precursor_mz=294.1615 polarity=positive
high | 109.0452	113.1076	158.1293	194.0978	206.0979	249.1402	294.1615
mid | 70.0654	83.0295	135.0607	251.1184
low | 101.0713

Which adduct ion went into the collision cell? [M+H]+
Candidate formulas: C15H20FN3O2 (+0.9 ppm), C14H25ClFNO2 (-5.3 ppm), C10H20F5N3O (+5.4 ppm), C8H17F2N9O (+6.2 ppm); 14 CHNOPSFCl formulas within 10 ppm
Formula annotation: C15H20FN3O2
Identify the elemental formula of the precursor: C15H21FN3O2+
Parent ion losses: CH3NO (formamide (or NH3 + CO)) to 249.1402
Structure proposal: NC(=O)CN1CCCN(C(=O)Cc2ccc(F)cc2)CC1
Can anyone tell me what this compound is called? 2-{4-[2-(4-fluorophenyl)acetyl]-1,4-diazepan-1-yl}acetamide
Instrument: Bruker timsTOF Pro 2
Which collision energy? stepped 20/40/60 eV
CCS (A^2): 164.4
